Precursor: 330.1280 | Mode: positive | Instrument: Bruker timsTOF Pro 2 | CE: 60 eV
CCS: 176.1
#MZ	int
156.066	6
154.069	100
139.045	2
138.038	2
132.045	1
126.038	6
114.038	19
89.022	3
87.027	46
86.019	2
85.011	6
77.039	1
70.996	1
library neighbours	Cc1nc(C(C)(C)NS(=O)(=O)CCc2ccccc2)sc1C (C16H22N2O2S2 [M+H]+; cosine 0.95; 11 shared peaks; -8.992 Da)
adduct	[M+H]+
candidate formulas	C12H22F3N3S2 (0.0 ppm), C17H19N3O2S (+2.8 ppm), C15H21FNO4P (+4.6 ppm), C14H15N7O3 (-8.9 ppm), C11H24NO8P (-9.8 ppm); 53 CHNOPSFCl formulas within 10 ppm
formula	C17H19N3O2S
rdbe	10
groups	amide, benzene ring, thiazole
name	2-(1,2-benzoxazol-3-yl)-N-[2-(4,5-dimethyl-1,3-thiazol-2-yl)propan-2-yl]acetamide
smiles	Cc1nc(C(C)(C)NC(=O)Cc2noc3ccccc23)sc1C
